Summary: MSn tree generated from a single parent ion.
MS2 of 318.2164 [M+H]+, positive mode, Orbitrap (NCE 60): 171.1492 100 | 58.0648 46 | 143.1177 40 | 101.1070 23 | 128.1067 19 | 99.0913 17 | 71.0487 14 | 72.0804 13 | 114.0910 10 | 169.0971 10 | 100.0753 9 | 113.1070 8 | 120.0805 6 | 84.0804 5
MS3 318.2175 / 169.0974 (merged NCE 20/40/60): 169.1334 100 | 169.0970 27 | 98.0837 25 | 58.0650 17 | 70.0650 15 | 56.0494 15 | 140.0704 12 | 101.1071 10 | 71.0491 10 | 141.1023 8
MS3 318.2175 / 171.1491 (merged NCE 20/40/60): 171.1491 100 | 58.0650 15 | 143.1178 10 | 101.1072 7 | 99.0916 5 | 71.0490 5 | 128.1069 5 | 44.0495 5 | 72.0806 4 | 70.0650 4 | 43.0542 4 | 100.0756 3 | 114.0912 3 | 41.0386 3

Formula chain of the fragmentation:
C18H28N3O2+, minus C10H15N gives C8H13N2O2+
C18H28N3O2+, minus C9H9NO gives C9H19N2O+
{"formula": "C18H27N3O2", "name": "N-(3,4-dimethylphenyl)-4-(oxolan-3-yl)-1,4-diazepane-1-carboxamide", "smiles": "Cc1ccc(NC(=O)N2CCCN(C3CCOC3)CC2)cc1C"}
